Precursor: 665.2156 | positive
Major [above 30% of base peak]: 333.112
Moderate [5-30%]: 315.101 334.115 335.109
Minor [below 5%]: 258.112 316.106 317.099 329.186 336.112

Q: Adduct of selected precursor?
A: [2M+H]+
Q: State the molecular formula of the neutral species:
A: C16H17ClN4O2
Q: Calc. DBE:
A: 10
Q: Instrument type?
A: Bruker timsTOF Pro 2
Q: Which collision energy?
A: 20 eV
Q: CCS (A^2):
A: 242.3
